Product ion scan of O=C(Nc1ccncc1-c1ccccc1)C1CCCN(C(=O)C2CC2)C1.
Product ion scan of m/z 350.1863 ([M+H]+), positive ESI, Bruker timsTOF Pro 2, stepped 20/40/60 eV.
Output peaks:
strong (>30%): 171.0926 [C11H11N2+] 350.1880 [C21H24N3O2+]
medium (5-30%): 84.0817 [C5H10N+] 112.0766 [C6H10NO+] 152.1078 [C9H14NO+] 172.0880 [C10H10N3+] 180.1027 [C10H14NO2+]
weak (<5%): 156.0702 [C10H8N2+] 183.0927 [C12H11N2+]
CCS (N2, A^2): 182.8
